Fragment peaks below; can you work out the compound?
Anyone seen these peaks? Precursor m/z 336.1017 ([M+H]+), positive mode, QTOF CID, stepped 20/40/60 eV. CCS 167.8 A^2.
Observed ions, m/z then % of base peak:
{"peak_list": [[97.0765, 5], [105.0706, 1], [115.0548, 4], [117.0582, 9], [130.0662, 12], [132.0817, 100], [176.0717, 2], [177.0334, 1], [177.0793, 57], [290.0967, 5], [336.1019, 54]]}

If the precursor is [M+H]+, then M = 336.1017 - 1.0073 = 335.0944 Da.
Accurate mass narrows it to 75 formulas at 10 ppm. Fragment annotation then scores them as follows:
C13H11F2N7O2 +0.6 ppm, 100%
C15H17N3O4S +1.3 ppm, 99%
C10H12F3N7O3 -2.8 ppm, 100%
Candidates C15H17N3O4S and C13H11F2N7O2 explain the spectrum equally; C15H17N3O4S is correct (+1.3 ppm, RDBE 9).
Key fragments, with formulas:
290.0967 C14H16N3O2S+, loss of formic acid (or H2O + CO) (CH2O2)
177.0793 C10H11NO2+, loss of C5H7N2O2S
132.0817 C9H10N+, loss of C6H8N2O4S
130.0662 C9H8N+, loss of C6H10N2O4S
117.0582 C8H7N+, loss of C7H11N2O4S
115.0548 C9H7+, loss of C6H11N3O4S
97.0765 C5H9N2+, loss of C10H9NO4S
It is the C15H17N3O4S compound drawn as Cc1nc(S(=O)(=O)N2CCC(C(=O)O)c3ccccc32)cn1C.
